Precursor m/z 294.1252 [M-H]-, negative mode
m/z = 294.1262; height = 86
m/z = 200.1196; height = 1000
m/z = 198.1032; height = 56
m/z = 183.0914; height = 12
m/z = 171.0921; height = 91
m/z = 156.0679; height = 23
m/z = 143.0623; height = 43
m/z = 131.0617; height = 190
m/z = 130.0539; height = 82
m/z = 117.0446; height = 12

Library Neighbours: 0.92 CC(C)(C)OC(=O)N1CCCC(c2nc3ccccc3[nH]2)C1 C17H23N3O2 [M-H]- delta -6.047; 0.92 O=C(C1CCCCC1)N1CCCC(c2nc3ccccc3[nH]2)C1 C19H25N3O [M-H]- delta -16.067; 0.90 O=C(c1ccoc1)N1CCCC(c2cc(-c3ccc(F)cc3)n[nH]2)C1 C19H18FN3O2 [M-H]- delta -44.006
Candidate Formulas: C17H17N3O2 (+1.4 ppm), C9H22ClN7S (-7.2 ppm), C15H16F3N3 (+9.6 ppm); 23 CHNOPSFCl formulas within 10 ppm
Formula: C17H17N3O2
Rdbe: 11
Name: 2-[1-(furan-3-carbonyl)piperidin-3-yl]-1H-1,3-benzodiazole
Smiles: O=C(c1ccoc1)N1CCCC(c2nc3ccccc3[nH]2)C1
Instrument: Bruker timsTOF Pro 2
Collision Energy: 40 eV
Ccs: 171.2
